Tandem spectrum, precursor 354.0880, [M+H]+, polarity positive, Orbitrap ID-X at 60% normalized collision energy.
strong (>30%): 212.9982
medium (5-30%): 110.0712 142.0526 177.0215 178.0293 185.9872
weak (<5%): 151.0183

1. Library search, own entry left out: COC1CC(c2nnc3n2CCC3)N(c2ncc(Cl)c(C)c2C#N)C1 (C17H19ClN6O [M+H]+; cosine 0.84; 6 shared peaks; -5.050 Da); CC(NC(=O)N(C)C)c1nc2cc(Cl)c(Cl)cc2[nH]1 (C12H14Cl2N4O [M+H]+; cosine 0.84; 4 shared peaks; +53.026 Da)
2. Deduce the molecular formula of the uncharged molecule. C15H17Cl2N5O
3. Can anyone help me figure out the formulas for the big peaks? 212.9982 C9H7Cl2N2+; 185.9872 C8H6Cl2N+; 177.0215 C9H6ClN2+; 142.0526 C9H6N2+; 110.0712 C5H8N3+
4. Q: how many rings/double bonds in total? 9
5. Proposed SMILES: C1(c2nnc3n2CCC3)CC(OC)CN1c1ncc(Cl)cc1Cl
